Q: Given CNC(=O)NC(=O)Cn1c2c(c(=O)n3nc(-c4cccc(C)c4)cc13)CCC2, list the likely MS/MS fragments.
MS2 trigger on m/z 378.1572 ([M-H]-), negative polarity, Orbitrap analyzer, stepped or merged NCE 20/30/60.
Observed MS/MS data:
41.998 100
208.075 9
233.083 2
234.091 3
235.099 5
236.106 8
247.099 3
248.108 3
261.089 4
262.097 18
264.113 23
276.113 6
278.129 12
303.124 3
304.108 36
321.134 56
378.155 18
